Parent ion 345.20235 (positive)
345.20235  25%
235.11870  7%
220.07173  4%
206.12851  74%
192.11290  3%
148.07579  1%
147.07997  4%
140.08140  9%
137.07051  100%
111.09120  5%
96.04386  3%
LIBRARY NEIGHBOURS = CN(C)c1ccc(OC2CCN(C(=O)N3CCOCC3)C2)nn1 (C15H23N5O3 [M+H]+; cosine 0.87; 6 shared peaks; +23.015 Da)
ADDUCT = [M+H]+
CANDIDATE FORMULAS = C16H28N2O6 (+1.0 ppm), C17H32N2OS2 (-1.5 ppm), C17H24N6O2 (-2.9 ppm), C9H26ClFN10O (-3.7 ppm); 20 CHNOPSFCl formulas within 5 ppm
FORMULA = C17H24N6O2
SMILES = Cc1nn(C)c(C)c1C(=O)N1CCC(Oc2ccc(N(C)C)nn2)C1
INSTRUMENT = Orbitrap ID-X
COLLISION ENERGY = 20% (normalized)
